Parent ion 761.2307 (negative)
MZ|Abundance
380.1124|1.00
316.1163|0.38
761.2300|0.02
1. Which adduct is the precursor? [2M-H]-
2. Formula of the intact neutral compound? C19H18F3NO4
3. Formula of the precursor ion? C38H35F6N2O8-
4. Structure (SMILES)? C(Oc1cccc(CC(=O)Nc2cccc(C(C)C(=O)O)c2)c1)C(F)(F)F
5. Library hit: 2-(3-{2-[3-(2,2,2-trifluoroethoxy)phenyl]acetamido}phenyl)propanoic acid
6. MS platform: Bruker timsTOF Pro 2
7. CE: 20 eV
8. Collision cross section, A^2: 260.0
